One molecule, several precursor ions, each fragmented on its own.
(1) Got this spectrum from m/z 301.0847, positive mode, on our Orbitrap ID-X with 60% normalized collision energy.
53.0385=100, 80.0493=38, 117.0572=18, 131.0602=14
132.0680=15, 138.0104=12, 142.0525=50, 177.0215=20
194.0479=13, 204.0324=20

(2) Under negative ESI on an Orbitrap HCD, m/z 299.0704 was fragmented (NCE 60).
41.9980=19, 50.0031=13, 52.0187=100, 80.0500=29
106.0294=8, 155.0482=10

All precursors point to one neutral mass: 300.0774 from 301.0847 as [M+H]+, 300.0777 from 299.0704 as [M-H]-.
Q: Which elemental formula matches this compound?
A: C15H13ClN4O
Q: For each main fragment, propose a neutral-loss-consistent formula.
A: from the [M-H]- precursor, 155.0482 C9H5N3-, 80.0500 C5H6N-, 52.0187 C3H2N-, 50.0031 C3N-, 41.9980 CNO-
Q: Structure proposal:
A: N#CC1(CC(=O)Nc2ccn(-c3ccccc3Cl)n2)CC1
